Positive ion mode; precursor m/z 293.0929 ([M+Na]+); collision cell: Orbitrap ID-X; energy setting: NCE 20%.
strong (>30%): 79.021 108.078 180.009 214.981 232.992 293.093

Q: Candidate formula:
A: C12H18N2O3S
Q: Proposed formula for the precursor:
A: C12H18N2NaO3S+
Q: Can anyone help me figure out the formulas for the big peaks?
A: 108.078 C5H11NNa+
Q: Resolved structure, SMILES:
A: Cc1nc(C)c(C(=O)NC(C)(C(=O)O)C(C)C)s1
Q: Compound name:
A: 2-[(2,4-dimethyl-1,3-thiazol-5-yl)formamido]-2,3-dimethylbutanoic acid
